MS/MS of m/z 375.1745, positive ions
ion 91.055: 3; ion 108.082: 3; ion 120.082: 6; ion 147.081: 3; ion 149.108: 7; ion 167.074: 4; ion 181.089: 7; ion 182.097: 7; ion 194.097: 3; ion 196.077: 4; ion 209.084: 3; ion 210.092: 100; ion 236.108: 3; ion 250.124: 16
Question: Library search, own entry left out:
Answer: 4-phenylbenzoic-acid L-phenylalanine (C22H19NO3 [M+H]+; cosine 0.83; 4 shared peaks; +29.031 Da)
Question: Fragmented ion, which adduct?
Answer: [M+H]+
Question: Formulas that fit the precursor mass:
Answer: C15H29F3N2OS2 (-0.3 ppm), C20H26N2O3S (+2.2 ppm), C12H22N8O6 (+2.7 ppm), C23H22F4 (+3.9 ppm); 90 CHNOPSFCl formulas within 10 ppm
Question: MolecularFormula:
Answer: C20H26N2O3S
Question: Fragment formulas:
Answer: 149.108 C9H13N2+, 120.082 C8H10N+, 91.055 C7H7+
Question: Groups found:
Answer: tertiary amine, aniline nitrogen, sulfonamide, benzene ring
Question: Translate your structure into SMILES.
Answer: Cc1ccc(NS(=O)(=O)c2ccc3c(c2)CC(C)(C)O3)c(CN(C)C)c1
Question: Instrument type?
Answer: Bruker timsTOF Pro 2
Question: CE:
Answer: 60 eV
Question: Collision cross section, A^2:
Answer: 191.3
